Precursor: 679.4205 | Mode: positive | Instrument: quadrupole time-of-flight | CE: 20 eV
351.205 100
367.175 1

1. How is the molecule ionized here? [2M+Na]+
2. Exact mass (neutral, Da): 328.2151
3. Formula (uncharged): C20H28N2O2
4. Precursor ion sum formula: C40H56N4NaO4+
5. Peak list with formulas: 351.205 C20H28N2NaO2+
